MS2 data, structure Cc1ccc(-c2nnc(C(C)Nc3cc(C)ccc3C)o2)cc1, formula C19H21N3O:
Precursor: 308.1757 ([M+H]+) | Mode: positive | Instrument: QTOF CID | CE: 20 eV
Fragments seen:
m/z (Th)	abundance	Annotation
119.0489	113
131.0865	26	C10H11+
133.0765	53	C8H9N2+
148.1125	999	C10H14N+
161.0717	112	C9H9N2O+
173.1058	23
187.0872	221	C11H11N2O+
308.1751	143	C19H22N3O+
